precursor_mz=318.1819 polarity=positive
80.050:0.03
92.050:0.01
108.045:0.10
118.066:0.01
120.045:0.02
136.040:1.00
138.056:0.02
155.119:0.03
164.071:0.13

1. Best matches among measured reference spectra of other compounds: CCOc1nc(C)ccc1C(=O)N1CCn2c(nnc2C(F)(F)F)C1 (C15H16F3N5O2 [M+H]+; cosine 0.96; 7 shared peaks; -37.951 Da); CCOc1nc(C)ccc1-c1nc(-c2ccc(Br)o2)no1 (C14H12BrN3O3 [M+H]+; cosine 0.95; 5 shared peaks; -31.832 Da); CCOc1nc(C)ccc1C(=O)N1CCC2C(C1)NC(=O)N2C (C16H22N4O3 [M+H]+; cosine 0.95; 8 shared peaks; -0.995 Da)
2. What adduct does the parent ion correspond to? [M+H]+
3. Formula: C17H23N3O3
4. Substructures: amide; lactam; pyridine; piperidine
5. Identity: (4aR,7aS)-1-(2-ethoxy-6-methylpyridine-3-carbonyl)-6-methyl-octahydro-1H-pyrrolo[3,4-b]pyridin-5-one
6. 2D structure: CCOc1nc(C)ccc1C(=O)N1CCCC2C(=O)N(C)CC21
7. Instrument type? Bruker timsTOF Pro 2
8. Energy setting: 40 eV
9. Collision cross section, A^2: 178.2
